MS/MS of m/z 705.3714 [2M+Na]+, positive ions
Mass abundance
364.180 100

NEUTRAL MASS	341.1915
FORMULA	C17H25F2N3O2
FRAGMENTS	364.180 C17H25F2N3NaO2+
INSTRUMENT	Bruker timsTOF Pro 2
COLLISION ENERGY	40 eV
CCS	262.8
